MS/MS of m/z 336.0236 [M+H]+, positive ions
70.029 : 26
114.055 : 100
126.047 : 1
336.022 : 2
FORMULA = C15H14BrNO3
FRAGMENTS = 114.055 C5H8NO2+, 70.029 C3H4NO+
GROUPS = carbamate; benzene ring; morpholine; aryl bromide
SMILES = O=C(Oc1ccc2ccccc2c1Br)N1CCOCC1
INSTRUMENT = Bruker timsTOF Pro 2
COLLISION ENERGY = stepped 20/40/60 eV
CCS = 162.2
